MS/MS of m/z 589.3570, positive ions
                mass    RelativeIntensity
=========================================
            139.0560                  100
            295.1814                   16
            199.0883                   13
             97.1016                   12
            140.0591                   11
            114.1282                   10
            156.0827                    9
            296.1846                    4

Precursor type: [2M+H]+. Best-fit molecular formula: C16H23FN2O2. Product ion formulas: 295.1814 C16H24FN2O2+, 114.1282 C7H16N+, 97.1016 C7H13+. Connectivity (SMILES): COc1cc(F)cc(CNC(=O)NC2CCCC(C)C2)c1. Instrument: Bruker timsTOF Pro 2. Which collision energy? 60 eV. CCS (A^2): 246.4.
